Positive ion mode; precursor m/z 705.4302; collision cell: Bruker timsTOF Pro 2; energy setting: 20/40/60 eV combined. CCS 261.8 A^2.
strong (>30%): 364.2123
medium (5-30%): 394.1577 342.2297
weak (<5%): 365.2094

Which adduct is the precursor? [2M+Na]+. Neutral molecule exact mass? 341.2216. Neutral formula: C19H27N5O. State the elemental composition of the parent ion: C38H54N10NaO2+.
